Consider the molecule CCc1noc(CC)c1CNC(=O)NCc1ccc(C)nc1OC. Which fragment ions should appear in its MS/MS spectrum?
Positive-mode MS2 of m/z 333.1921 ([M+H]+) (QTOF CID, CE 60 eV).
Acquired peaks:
136.0763:260 109.0523:60 108.0811:244 106.0656:999 93.0572:60 92.0498:106 79.0548:238 77.0388:236
